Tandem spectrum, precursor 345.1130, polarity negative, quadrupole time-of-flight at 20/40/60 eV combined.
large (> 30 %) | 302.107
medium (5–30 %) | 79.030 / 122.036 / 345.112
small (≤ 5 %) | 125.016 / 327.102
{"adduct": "[M-H]-", "candidate_formulas": "C9H21Cl2FN8O (+1.0 ppm), C17H19ClN4O2 (+1.8 ppm), C16H27O2PS2 (+3.7 ppm), C14H19FN2O7 (+7.6 ppm); 89 CHNOPSFCl formulas within 10 ppm", "formula": "C17H19ClN4O2", "groups": "amide, benzene ring, aryl chloride", "smiles": "CC(C)(CNC(=O)c1nccnc1C(N)=O)Cc1cccc(Cl)c1"}
